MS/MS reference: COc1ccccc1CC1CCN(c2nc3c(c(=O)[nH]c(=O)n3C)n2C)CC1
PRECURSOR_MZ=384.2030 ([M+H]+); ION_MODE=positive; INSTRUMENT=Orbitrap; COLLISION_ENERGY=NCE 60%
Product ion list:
42.0337 125 C2H4N+
56.0492 122 C3H6N+
81.0444 138
83.0600 509
91.0538 333 C7H7+
93.0695 124 C7H9+
109.0642 130 C7H9O+
121.0644 631 C8H9O+
165.0769 135
194.0669 344 C7H8N5O2+
195.0748 172 C7H9N5O2+
208.0828 999 C8H10N5O2+
209.0905 135 C8H11N5O2+
222.0985 140 C9H12N5O2+
248.1142 144 C11H14N5O2+
262.1296 296 C12H16N5O2+
